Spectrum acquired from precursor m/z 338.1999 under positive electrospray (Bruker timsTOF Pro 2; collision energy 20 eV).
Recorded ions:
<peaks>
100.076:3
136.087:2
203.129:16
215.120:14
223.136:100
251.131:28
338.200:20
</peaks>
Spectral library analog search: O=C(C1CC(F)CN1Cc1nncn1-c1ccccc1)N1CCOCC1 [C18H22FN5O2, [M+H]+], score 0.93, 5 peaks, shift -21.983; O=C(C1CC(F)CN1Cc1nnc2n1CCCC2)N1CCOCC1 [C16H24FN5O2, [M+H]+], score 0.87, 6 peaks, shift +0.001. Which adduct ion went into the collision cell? [M+H]+. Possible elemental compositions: C13H25F2N5O3 (+0.2 ppm), C16H33ClNO2P (-3.3 ppm), C16H24FN5O2 (+3.6 ppm), C11H25ClFN9 (+6.2 ppm), C14H32N3O2PS (-7.9 ppm); 23 CHNOPSFCl formulas within 10 ppm. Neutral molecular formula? C16H24FN5O2. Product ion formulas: 251.131 C12H16FN4O+; 223.136 C11H16FN4+; 203.129 C11H15N4+. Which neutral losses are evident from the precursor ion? C4H9NO (morpholine) to 251.131. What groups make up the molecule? amide, tertiary amine, morpholine, pyrrolidine. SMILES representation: Cc1nnc(CN2CC(F)CC2C(=O)N2CCOCC2)n1C1CC1.
